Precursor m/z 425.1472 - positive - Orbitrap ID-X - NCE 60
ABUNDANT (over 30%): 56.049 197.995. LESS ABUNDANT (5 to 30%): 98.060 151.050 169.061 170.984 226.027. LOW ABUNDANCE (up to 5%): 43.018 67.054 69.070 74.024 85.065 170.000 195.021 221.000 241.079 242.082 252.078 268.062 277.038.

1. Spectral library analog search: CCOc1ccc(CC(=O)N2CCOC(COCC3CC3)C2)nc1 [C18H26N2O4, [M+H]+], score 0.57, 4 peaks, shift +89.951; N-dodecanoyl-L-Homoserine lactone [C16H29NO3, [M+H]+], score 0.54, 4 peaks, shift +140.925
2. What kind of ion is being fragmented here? [M+H]+
3. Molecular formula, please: C20H25ClN2O6
4. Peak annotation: 242.082 C14H12NO3+; 226.027 C10H9ClNO3+; 197.995 C8H5ClNO3+; 169.061 C7H9N2O3+; 151.050 C7H7N2O2+; 98.060 C5H8NO+; 85.065 C5H9O+; 43.018 C2H3O+
5. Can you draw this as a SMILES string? CCOc1cc(C2NC(=O)N(C)C(C)=C2C(=O)OCC2CCCO2)cc(Cl)c1O
